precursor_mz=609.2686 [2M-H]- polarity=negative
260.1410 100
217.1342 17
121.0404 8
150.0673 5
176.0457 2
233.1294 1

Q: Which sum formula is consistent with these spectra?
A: C15H19N3O4
Q: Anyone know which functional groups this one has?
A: carboxylic acid, amide, pyridine
Q: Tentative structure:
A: O=C(N)c1ccc(CNC(=O)C(C(=O)O)C2CCCC2)cn1
Q: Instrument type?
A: Bruker timsTOF Pro 2
Q: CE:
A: 60 eV
Q: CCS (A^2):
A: 258.4
